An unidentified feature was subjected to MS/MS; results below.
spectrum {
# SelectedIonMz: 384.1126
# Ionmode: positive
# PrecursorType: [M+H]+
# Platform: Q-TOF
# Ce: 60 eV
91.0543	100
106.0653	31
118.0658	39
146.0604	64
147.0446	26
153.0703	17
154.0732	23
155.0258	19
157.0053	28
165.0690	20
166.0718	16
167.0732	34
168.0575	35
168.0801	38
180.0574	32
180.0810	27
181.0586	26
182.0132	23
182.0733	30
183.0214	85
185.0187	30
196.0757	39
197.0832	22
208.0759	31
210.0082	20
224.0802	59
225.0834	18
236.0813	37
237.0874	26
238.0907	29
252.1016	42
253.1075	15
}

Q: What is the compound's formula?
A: C20H18ClN3O3
Q: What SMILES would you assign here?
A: O=C(Cc1cc(Cl)c2c(c1)OCCO2)Nc1cccc(Cn2ccnc2)c1
